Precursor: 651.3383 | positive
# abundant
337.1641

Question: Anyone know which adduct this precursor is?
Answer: [2M+Na]+
Question: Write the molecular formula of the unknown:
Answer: C17H22N4O2
Question: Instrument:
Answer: Bruker timsTOF Pro 2
Question: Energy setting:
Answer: 40 eV
Question: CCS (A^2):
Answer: 238.6
